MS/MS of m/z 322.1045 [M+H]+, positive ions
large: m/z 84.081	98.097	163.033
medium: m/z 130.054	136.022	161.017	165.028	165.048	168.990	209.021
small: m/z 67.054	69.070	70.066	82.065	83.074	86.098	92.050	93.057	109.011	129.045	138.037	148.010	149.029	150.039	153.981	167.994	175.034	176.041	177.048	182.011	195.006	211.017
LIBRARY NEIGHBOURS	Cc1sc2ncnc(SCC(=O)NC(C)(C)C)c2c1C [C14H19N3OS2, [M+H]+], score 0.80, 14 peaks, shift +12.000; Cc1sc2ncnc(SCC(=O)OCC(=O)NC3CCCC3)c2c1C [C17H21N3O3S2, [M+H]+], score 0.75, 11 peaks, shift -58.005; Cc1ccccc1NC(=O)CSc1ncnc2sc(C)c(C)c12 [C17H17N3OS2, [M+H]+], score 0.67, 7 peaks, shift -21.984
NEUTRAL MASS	321.0970
FORMULA	C15H19N3OS2
PRECURSOR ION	C15H20N3OS2+
SMILES	Cc1sc2ncnc(SCC(=O)N3CCCCC3)c2c1C
INSTRUMENT	Bruker timsTOF Pro 2
COLLISION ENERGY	60 eV
CCS	177.4
